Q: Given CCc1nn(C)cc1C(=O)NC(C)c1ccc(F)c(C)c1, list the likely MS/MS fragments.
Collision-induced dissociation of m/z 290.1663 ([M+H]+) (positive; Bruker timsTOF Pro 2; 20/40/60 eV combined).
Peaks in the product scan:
above 30% of base peak:
115.0545, 137.0761, 154.0979, 290.1670
5-30%:
82.0293, 83.0609, 91.0546, 109.0446, 111.0921, 117.0703, 135.0603
below 5%:
122.0518
